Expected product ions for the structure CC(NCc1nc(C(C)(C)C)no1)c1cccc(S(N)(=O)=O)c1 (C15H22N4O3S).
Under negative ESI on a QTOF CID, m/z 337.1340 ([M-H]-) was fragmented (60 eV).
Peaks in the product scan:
79.9820; 8
118.0669; 22
155.0048; 3
182.0283; 100
CCS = 188.0
